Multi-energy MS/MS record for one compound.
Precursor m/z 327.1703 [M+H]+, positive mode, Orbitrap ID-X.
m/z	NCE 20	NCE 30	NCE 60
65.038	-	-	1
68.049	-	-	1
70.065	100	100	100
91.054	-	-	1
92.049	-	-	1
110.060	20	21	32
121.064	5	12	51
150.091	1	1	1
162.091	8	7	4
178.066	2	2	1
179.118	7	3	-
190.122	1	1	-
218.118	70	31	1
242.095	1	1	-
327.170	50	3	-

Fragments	218.118 C13H16NO2+; 121.064 C8H9O+; 110.060 C6H8NO+; 70.065 C4H8N+
Formula	C19H22N2O3
Smiles	COc1ccc(CC(=O)N2CCC(Oc3ccc(C)cn3)C2)cc1
